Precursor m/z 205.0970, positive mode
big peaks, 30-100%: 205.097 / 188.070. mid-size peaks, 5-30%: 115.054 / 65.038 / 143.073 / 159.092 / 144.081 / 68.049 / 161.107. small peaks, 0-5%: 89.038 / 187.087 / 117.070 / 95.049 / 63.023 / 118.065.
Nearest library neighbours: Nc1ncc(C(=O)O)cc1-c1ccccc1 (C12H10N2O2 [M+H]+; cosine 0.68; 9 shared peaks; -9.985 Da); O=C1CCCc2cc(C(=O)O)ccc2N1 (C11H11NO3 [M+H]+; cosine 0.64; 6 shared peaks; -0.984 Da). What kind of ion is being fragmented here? [M+H]+. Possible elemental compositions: C11H12N2O2 (-0.8 ppm), C6H13ClN6 (+3.4 ppm). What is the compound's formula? C11H12N2O2. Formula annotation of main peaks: 188.070 C11H10NO2+; 187.087 C11H11N2O+; 161.107 C10H13N2+; 159.092 C10H11N2+; 144.081 C10H10N+; 143.073 C10H9N+; 89.038 C7H5+; 68.049 C4H6N+. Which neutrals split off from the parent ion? H3N (ammonia) to 188.070, H2O (water) to 187.087, CO2 (carbon dioxide) to 161.107, CH2O2 (formic acid (or H2O + CO)) to 159.092. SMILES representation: O=C(O)c1ccc(NC2=NCCC2)cc1. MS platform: Orbitrap ID-X, MSn scans merged into one pseudo-MS2. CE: merged NCE 20/30/40/60.
